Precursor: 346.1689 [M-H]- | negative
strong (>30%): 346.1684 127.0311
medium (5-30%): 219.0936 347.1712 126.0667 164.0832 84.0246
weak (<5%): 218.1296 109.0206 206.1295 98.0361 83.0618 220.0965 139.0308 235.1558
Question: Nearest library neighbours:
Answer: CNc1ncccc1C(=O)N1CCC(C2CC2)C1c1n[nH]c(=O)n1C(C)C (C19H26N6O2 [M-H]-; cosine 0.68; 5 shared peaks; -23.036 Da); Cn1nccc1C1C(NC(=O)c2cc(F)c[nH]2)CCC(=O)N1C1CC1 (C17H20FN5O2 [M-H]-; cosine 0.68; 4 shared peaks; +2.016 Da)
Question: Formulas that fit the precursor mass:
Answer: C9H24ClF2N9O (+0.4 ppm), C17H22FN5O2 (+1.2 ppm), C13H27F2NO7 (+1.8 ppm), C14H23F2N5O3 (-2.1 ppm); 39 CHNOPSFCl formulas within 10 ppm
Question: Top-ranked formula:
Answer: C17H22FN5O2
Question: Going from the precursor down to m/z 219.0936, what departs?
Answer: C5H9N3O
Question: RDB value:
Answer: 9
Question: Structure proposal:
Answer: CC(C)n1c(C2C(C3CC3)CCN2C(=O)c2cc(F)c[nH]2)n[nH]c1=O
Question: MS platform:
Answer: Bruker timsTOF Pro 2
Question: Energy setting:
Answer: 20/40/60 eV combined
Question: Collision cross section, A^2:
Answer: 179.8
